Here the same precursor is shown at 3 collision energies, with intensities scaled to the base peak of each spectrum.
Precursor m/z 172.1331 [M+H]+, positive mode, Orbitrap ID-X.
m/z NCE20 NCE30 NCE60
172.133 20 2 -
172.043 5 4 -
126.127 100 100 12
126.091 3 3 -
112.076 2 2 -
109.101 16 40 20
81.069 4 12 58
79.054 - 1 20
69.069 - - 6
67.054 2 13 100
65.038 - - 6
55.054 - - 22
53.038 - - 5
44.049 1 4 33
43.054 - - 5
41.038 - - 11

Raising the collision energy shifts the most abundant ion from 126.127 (C8H16N+) to 67.054 (C5H7+).
Fragments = 126.127 C8H16N+; 109.101 C8H13+; 81.069 C6H9+; 79.054 C6H7+; 67.054 C5H7+; 55.054 C4H7+; 44.049 C2H6N+; 41.038 C3H5+
Formula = C9H17NO2
Smiles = CC(N)(C(=O)O)C1CCCCC1
